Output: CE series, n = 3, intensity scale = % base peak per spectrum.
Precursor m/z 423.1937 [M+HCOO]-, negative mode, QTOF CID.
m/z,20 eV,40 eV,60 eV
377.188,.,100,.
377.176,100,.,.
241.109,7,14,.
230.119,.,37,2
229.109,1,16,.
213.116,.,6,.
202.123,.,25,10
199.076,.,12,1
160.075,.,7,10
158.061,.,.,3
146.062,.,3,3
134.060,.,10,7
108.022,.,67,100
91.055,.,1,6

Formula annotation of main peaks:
377.188 C23H25N2O3-, 230.119 C14H16NO2-, 202.123 C13H16NO-, 199.076 C13H11O2-
Molecular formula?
C23H26N2O3
Output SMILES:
Cc1ccc(C(=O)N2CCCC(C(=O)NCc3ccc4c(c3)COC4)C2)cc1
